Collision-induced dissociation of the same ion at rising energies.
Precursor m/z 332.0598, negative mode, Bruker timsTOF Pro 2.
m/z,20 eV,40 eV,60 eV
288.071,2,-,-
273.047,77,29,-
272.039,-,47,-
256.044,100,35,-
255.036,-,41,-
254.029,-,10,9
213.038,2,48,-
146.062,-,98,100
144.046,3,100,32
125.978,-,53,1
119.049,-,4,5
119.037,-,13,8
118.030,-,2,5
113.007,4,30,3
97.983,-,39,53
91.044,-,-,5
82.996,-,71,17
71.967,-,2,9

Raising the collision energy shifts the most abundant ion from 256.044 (C14H10NO2S-) to 146.062 (C9H8NO-).
1. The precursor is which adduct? [M-H]-
2. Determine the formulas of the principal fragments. 273.047 C14H11NO3S-; 272.039 C14H10NO3S-; 256.044 C14H10NO2S-; 146.062 C9H8NO-; 144.046 C9H6NO-; 125.978 C5H2O2S-; 119.037 C7H5NO-; 113.007 C5H5OS-
3. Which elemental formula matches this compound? C16H15NO5S
4. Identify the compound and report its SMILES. COc1ccsc1C(=O)NC(C(=O)O)c1ccc2c(c1)CCO2
5. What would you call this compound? 2-(2,3-dihydro-1-benzofuran-5-yl)-2-[(3-methoxythiophen-2-yl)formamido]acetic acid
